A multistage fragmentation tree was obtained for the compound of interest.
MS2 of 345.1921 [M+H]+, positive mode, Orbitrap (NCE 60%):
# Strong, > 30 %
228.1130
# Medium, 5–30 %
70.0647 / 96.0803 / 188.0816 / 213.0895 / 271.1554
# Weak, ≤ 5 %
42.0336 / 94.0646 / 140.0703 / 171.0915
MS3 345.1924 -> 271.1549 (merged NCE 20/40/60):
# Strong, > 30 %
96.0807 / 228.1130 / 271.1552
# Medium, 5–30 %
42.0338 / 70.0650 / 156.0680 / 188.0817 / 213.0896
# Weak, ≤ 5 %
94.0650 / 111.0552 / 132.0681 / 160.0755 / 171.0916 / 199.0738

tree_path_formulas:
C18H25N4O3+ -(C3H6O2)-> C15H19N4O+
MolecularFormula: C18H24N4O3
Q: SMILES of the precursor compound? CCOC(=O)CN1CCC(c2nn(C)c(=O)n2-c2ccccc2)CC1
